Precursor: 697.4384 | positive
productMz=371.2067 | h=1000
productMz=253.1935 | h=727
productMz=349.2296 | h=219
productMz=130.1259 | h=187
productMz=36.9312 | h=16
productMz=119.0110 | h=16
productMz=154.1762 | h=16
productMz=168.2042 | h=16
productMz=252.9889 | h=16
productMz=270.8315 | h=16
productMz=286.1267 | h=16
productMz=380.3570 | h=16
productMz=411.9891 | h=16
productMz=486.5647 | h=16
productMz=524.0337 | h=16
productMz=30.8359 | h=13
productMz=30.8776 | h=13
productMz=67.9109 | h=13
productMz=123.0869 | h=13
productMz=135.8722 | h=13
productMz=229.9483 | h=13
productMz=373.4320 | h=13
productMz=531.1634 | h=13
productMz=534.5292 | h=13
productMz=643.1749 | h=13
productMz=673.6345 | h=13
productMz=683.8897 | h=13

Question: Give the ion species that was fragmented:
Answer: [2M+H]+
Question: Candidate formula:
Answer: C18H28N4O3
Question: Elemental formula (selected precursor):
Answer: C36H57N8O6+
Question: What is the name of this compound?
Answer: 3-{[1-(methoxymethyl)cyclobutyl]methyl}-1-[4-(pyrazin-2-yloxy)cyclohexyl]urea
Question: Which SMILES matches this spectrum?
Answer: COCC1(CNC(=O)NC2CCC(Oc3cnccn3)CC2)CCC1
Question: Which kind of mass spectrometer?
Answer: Bruker timsTOF Pro 2
Question: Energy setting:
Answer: 20/40 eV combined
Question: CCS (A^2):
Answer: 279.8
